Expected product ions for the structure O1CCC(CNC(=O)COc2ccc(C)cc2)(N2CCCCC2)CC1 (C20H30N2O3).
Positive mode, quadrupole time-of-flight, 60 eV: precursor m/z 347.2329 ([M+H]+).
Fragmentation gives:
> 67.055 , 4 C5H7+
> 69.070 , 8 C5H9+
> 77.039 , 18 C6H5+
> 79.054 , 11 C6H7+
> 82.065 , 4 C5H8N+
> 86.096 , 83 C5H12N+
> 91.055 , 100 C7H7+
> 93.070 , 23 C7H9+
> 94.065 , 3 C6H8N+
> 96.081 , 5 C6H10N+
> 97.065 , 31 C6H9O+
> 121.065 , 27 C8H9O+
Collision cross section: 185.3
